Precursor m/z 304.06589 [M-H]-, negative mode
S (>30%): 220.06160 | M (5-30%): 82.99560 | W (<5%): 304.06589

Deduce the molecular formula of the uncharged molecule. C15H15NO4S
Which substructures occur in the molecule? amide; alcohol; benzene ring; thiophene
Identify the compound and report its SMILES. c1cc(C(=O)NCC(C)(O)c2cccs2)cc2c1OCO2
Instrument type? Orbitrap ID-X
CE: 20% (normalized)
